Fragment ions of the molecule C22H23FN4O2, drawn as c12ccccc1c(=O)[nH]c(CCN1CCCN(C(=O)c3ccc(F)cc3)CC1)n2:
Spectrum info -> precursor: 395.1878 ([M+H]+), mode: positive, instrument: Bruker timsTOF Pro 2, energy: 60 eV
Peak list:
INTENSE (30-100%) at m/z 192.0826 123.0245.
MODERATE (5-30%) at m/z 95.0298.
FAINT (0-5%) at m/z 180.0827.
CCS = 190.1
